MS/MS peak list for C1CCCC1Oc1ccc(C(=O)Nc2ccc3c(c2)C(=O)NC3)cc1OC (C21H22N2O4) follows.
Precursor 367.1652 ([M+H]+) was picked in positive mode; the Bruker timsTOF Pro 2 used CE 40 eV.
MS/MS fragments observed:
299.1035 / 5; 175.0511 / 16; 151.0398 / 100; 147.0561 / 4; 125.0602 / 3; 123.0444 / 7; 110.0367 / 6; 106.0657 / 3
Ion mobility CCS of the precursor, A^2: 202.7
